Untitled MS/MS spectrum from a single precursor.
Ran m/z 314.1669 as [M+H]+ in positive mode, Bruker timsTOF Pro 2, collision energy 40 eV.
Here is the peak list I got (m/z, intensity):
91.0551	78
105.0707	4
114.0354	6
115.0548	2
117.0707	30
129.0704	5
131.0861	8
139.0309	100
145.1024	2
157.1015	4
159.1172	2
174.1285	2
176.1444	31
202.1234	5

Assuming [M+H]+, subtracting the adduct gives 314.1669 - 1.0073 = 313.1596 Da for the neutral.
Mass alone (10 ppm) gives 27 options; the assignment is C18H20FN3O, error +1.9 ppm, RDBE 10.
Can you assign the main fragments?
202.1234 C13H16NO+, loss of C5H5FN2
157.1015 C12H13+, loss of C6H8FN3O
139.0309 C6H4FN2O+, loss of C12H17N
129.0704 C10H9+, loss of C8H12FN3O
These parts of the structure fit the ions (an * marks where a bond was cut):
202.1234 *C(=O)N1CCC(Cc2ccccc2)CC1
157.1015 *CCC(CC*)Cc1ccccc1
139.0309 *C(=O)Nc1ccncc1F
The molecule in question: 4-benzyl-N-(3-fluoropyridin-4-yl)piperidine-1-carboxamide (C18H20FN3O), SMILES O=C(Nc1ccncc1F)N1CCC(Cc2ccccc2)CC1.
